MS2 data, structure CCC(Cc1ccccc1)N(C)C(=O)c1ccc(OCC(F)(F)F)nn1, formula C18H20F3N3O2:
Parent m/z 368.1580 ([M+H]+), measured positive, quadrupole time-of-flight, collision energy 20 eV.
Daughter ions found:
- +++ [30-100%]: 236.0648 [C8H9F3N3O2+], 91.0548 [C7H7+]
- ++ [5-30%]: 218.0545 [C8H7F3N3O+], 133.1021, 368.1596 [C18H21F3N3O2+]
